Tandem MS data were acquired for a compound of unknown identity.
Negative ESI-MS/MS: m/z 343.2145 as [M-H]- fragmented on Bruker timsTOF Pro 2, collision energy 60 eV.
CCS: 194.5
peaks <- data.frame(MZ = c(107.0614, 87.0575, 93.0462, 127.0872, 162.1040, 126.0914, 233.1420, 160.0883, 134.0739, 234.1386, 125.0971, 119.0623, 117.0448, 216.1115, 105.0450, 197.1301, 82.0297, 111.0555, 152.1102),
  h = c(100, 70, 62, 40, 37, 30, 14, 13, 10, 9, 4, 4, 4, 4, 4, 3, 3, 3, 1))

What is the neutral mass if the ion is [M-H]-? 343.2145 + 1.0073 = 344.2218 Da.
With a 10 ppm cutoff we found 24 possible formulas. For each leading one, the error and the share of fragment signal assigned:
C19H28N4O2 +1.6 ppm, 100%
C17H33N2O3P -3.2 ppm, 98%
C18H33ClN2O2 -3.7 ppm, 97%
C12H25FN10O +6.1 ppm, 97%
Discriminating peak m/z 216.1115: C19H28N4O2 explains as C12H14N3O-; C17H33N2O3P has no candidate.
Final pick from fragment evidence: C19H28N4O2, at +1.6 ppm, RDBE 8.
Peak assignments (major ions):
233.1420 C12H17N4O-, loss of C7H10O
162.1040 C9H12N3-, loss of C10H15NO2
127.0872 C6H11N2O-, loss of C13H16N2O
126.0914 C7H12NO-, loss of C12H15N3O
107.0614 C6H7N2-, loss of C13H20N2O2
93.0462 C5H5N2-, loss of C14H22N2O2
87.0575 C3H7N2O-, loss of C16H20N2O
These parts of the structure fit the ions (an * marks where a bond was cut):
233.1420 *NC(C)C(=O)NC1CCN(c2ccccn2)C1
162.1040 *NC1CCN(c2ccccn2)C1
126.0914 *NC(=O)C1CCCCC1
93.0462 *N(*)c1ccccn1
Identified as CC(NC(=O)C1CCCCC1)C(=O)NC1CCN(c2ccccn2)C1 (molecular formula C19H28N4O2).
